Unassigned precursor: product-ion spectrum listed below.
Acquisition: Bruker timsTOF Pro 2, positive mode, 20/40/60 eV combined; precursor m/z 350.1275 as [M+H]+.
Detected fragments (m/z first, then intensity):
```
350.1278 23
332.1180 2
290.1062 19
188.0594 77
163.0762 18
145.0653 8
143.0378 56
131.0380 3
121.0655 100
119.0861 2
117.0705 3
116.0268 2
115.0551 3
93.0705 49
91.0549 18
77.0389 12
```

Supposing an [M+H]+ ion, M works out to 350.1275 - 1.0073 = 349.1202 Da.
Formula: C17H20ClN3O3, +2.6 ppm, RDBE 9 (one of 81 candidates at 10 ppm).
Annotated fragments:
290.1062 C15H17ClN3O+, loss of acetic acid (C2H4O2)
188.0594 C7H11ClN3O+, loss of C10H10O2
163.0762 C10H11O2+, loss of C7H10ClN3O
145.0653 C10H9O+, loss of C7H12ClN3O2
143.0378 C6H8ClN2+, loss of C11H13NO3
121.0655 C8H9O+, loss of C9H12ClN3O2
93.0705 C7H9+, loss of C10H12ClN3O3
91.0549 C7H7+, loss of C10H14ClN3O3; benzyl/tropylium
77.0389 C6H5+, loss of C11H16ClN3O3; phenyl
Parts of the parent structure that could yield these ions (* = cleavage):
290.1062 *C(NC(=O)Cn1nc(C)c(Cl)c1C)c1ccccc1C
188.0594 *NC(=O)Cn1nc(C)c(Cl)c1C
163.0762 *C(CC(=O)O)c1ccccc1C
145.0653 *C(=O)CC(*)c1ccccc1C
Which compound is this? 3-[2-(4-chloro-3,5-dimethyl-1H-pyrazol-1-yl)acetamido]-3-(2-methylphenyl)propanoic acid, C17H20ClN3O3, SMILES Cc1ccccc1C(CC(=O)O)NC(=O)Cn1nc(C)c(Cl)c1C.
